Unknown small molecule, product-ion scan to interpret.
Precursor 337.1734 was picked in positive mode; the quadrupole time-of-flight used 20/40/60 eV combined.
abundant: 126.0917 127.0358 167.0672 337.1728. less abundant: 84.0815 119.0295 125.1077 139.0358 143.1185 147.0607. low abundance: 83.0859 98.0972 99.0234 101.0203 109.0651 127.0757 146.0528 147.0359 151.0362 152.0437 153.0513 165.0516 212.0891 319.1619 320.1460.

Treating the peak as [M+H]+ leaves a neutral of 337.1734 - 1.0073 = 336.1661 Da.
Formula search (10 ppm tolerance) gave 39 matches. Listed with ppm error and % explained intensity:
C13H28N4O2S2 +2.2 ppm, 91%
C18H22F2N2O2 +3.5 ppm, 98%
C13H20F4N6 -7.2 ppm, 73%
C11H19F3N8O +8.1 ppm, 92%
C23H22F2 -8.4 ppm, 73%
C18H22F2N2O2 was retained as the molecular formula: +3.5 ppm, RDBE 8, best fragment agreement.
Working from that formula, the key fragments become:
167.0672 C10H9F2+, loss of C8H14N2O2
143.1185 C7H15N2O+, loss of C11H8F2O
139.0358 C8H5F2+, loss of C10H18N2O2
127.0358 C7H5F2+, loss of C11H18N2O2
126.0917 C7H12NO+, loss of C11H11F2NO
125.1077 C7H13N2+, loss of C11H10F2O2
119.0295 C8H4F+, loss of C10H19FN2O2
Structure: C1CC(C(=O)NC2CCC(=O)NC2(C)C)(c2ccc(F)cc2F)C1 (C18H22F2N2O2).
